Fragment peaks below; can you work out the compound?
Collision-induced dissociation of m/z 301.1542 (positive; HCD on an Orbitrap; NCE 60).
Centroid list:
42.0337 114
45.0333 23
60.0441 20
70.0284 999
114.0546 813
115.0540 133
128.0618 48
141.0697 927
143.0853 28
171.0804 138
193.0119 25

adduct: [M+H]+
formula: C17H20N2O3
smiles: COc1ccc2ccccc2c1CNC(=O)N1CCOCC1
name: N-[(2-methoxynaphthalen-1-yl)methyl]morpholine-4-carboxamide
